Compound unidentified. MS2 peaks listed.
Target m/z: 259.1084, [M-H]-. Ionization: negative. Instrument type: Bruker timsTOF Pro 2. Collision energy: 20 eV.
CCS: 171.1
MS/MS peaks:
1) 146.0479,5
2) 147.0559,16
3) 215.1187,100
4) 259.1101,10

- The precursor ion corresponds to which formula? C14H15N2O3-
- Major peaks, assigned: 215.1187 C13H15N2O-, 147.0559 C8H7N2O-, 146.0479 C8H6N2O-
- Determine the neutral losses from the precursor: CO2 (carbon dioxide) to 215.1187
- Proposed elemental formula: C14H16N2O3
- Number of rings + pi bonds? 8
- Proposed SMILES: Cc1ccc2oc(N3CCCC(C(=O)O)C3)nc2c1
